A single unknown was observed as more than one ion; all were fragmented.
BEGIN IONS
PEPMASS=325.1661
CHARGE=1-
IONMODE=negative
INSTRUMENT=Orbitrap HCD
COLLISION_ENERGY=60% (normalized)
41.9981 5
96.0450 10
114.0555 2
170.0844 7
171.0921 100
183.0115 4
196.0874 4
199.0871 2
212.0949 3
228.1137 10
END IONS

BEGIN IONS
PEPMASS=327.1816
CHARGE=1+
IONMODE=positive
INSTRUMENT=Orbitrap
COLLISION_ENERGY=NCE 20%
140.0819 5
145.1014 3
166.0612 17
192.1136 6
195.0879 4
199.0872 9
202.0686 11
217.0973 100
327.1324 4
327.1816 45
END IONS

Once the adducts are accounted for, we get 326.1734 from 325.1661 as [M-H]-, 326.1743 from 327.1816 as [M+H]+.
FORMULA: C18H22N4O2
FRAGMENTS: from the [M-H]- precursor, 228.1137 C13H14N3O-, 171.0921 C11H11N2-, 170.0844 C11H10N2-, 96.0450 C5H6NO-, 41.9981 CNO-
SMILES: c1(-c2cccc(C)c2)nc(C(=O)N2CC(=O)N(C)C(C)C2)c(C)[nH]1
